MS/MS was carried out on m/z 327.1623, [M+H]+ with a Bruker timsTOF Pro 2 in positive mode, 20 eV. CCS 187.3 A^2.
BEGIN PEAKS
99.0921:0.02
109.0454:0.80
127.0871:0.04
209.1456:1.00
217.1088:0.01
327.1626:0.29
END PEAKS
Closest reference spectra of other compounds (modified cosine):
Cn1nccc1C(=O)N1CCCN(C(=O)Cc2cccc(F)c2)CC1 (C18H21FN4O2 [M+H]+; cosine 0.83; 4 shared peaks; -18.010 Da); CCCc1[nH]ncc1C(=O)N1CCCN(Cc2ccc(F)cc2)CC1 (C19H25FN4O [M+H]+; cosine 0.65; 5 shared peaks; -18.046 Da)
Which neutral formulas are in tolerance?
C15H28F2OS2 (+0.2 ppm), C18H19FN4O (+2.3 ppm), C10H20F6N4O (+2.7 ppm), C16H24FN2O2P (-2.8 ppm), C12H24ClFN4O3 (+9.0 ppm); 40 CHNOPSFCl formulas within 10 ppm
Which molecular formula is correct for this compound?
C18H19FN4O
State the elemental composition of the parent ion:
C18H20FN4O+
Give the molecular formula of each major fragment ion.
209.1456 C12H18FN2+; 127.0871 C6H11N2O+; 109.0454 C7H6F+
How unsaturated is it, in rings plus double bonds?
11
Groups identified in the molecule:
amide; tertiary amine; nitrile; benzene ring; piperazine; aryl fluoride
Annotation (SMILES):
CC1CN(Cc2ccc(F)cc2)CCN1C(=O)c1cc(C#N)c[nH]1
